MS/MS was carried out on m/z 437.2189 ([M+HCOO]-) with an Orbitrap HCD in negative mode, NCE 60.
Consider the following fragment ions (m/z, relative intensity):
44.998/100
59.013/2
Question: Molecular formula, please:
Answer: C22H32O6
Question: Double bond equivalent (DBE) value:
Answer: 7
Question: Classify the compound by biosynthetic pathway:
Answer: Terpenoids; Diterpenoids
Question: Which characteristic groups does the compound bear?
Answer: ester, lactone, alcohol
Question: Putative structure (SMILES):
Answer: CC(=O)OCC12CCC(C)C(C)(CCC3=CC(=O)OC3)C1CC(O)C=C2CO
Question: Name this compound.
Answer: Blinin
Question: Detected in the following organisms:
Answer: Eschenbachia blinii
